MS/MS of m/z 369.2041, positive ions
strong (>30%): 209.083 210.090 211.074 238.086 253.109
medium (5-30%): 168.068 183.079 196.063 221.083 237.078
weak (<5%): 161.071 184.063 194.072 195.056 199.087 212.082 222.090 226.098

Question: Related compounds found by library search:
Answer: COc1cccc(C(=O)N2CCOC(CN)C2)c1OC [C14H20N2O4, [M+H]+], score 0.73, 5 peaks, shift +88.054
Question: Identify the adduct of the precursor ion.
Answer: [M+H]+
Question: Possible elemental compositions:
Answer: C21H27F3O2 (+1.4 ppm), C19H24N6O2 (+2.0 ppm), C13H26F2N6O4 (-4.2 ppm); 29 CHNOPSFCl formulas within 5 ppm
Question: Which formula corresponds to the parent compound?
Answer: C19H24N6O2
Question: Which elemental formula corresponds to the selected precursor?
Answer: C19H25N6O2+
Question: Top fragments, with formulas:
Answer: 253.109 C14H13N4O+; 237.078 C13H9N4O+; 221.083 C13H9N4+; 209.083 C12H9N4+
Question: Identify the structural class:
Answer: Pyrrolotriazines / Pyrrolo2,1-f1,2,4triazines
Question: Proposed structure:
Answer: COc1cccc(Nc2ncnn3ccc(CN4CCC(N)C(O)C4)c23)c1
Question: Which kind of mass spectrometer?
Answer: Orbitrap ID-X
Question: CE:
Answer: 60% (normalized)
